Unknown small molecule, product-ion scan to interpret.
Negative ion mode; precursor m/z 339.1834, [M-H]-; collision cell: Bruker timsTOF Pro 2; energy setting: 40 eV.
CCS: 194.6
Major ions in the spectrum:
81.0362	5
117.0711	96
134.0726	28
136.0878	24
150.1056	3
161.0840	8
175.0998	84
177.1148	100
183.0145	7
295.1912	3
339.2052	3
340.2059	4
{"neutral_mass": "340.1899", "precursor_ion": "C19H23N4O2-", "fragments": "177.1148 C9H13N4-; 175.0998 C9H11N4-; 136.0878 C7H10N3-; 134.0726 C7H8N3-; 117.0711 C9H9-", "formula": "C19H24N4O2", "rdbe": "10", "groups": "carboxylic acid, tertiary amine, benzene ring, pyrrolidine", "smiles": "O=C(O)C1(c2ccccc2)CCN(Cc2nnc3n2CCCCC3)C1"}
